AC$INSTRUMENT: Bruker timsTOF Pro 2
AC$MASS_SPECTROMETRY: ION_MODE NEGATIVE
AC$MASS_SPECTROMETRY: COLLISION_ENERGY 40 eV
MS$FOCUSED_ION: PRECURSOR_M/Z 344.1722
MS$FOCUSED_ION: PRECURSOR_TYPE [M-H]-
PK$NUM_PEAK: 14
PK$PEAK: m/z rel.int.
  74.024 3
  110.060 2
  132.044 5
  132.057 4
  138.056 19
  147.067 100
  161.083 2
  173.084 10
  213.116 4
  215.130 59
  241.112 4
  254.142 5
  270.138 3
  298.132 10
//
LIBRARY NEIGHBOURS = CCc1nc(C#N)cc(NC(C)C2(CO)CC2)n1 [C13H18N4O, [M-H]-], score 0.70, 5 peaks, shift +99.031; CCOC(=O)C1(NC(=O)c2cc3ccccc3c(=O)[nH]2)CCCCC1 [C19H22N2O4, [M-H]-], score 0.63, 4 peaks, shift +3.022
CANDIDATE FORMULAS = C17H23N5O3 (-1.8 ppm), C10H28FN7OS2 (+4.0 ppm), C16H28ClN3O3 (-7.1 ppm), C9H28ClN9OS (-9.1 ppm); 39 CHNOPSFCl formulas within 10 ppm
FORMULA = C17H23N5O3
FRAGMENTS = 298.132 C15H16N5O2-; 254.142 C14H16N5-; 215.130 C12H15N4-; 213.116 C12H13N4-; 173.084 C9H9N4-; 147.067 C7H7N4-; 138.056 C7H8NO2-; 132.057 C7H6N3-
GROUPS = ester, amide, pyridine, piperidine, pyrazole
SMILES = CCOC(=O)CNC(=O)C1CCN(c2ccnc3c2cnn3C)CC1
